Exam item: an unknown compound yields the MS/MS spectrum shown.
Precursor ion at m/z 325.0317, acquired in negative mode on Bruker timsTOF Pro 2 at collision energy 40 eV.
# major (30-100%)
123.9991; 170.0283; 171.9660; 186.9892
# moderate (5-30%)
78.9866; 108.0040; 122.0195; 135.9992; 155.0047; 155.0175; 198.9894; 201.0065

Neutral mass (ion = [M-H]-): 325.0317 + 1.0073 = 326.0390 Da.
10 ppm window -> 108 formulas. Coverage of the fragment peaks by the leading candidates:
C8H15ClN6O2S2 +1.0 ppm, 96%
C13H14N2O4S2 -1.6 ppm, 96%
C11H8F2N6O2S -2.4 ppm, 87%
Tie-break: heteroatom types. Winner C13H14N2O4S2 (-1.6 ppm, RDBE 8); runner-up C8H15ClN6O2S2 needs more element kinds.
Candidate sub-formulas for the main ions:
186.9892 C7H7O2S2-, loss of C6H6N2O2
171.9660 C6H4O2S2-, loss of C7H9N2O2
155.0175 C7H7O2S-, loss of C6H6N2O2S
135.9992 C7H4OS-, loss of C6H9N2O3S
123.9991 C6H4OS-, loss of C7H9N2O3S
122.0195 C7H6S-, loss of C6H7N2O4S
108.0040 C6H4S-, loss of C7H9N2O4S
Suggested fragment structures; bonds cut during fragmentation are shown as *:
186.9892 *Sc1ccc(S(C)(=O)=O)cc1
171.9660 *Sc1ccc(S(*)(=O)=O)cc1
155.0175 *c1ccc(S(C)(=O)=O)cc1
122.0195 *CSc1ccc(*)cc1
This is 2-[(4-methanesulfonylphenyl)sulfanyl]-N-(3-methyl-1,2-oxazol-5-yl)acetamide (C13H14N2O4S2): Cc1cc(NC(=O)CSc2ccc(S(C)(=O)=O)cc2)on1
